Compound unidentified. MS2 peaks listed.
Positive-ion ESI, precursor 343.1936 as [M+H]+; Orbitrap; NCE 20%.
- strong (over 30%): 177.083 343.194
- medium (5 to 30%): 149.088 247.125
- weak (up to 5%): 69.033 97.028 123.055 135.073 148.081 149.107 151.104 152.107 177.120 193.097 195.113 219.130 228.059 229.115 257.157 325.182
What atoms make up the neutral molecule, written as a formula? C16H24F2N4O2. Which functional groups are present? amide, tertiary amine, piperazine, pyrazole. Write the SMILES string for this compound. C1CN(C(=O)C2CCOC2c2ccnn2CC)CCN1CC(F)F.
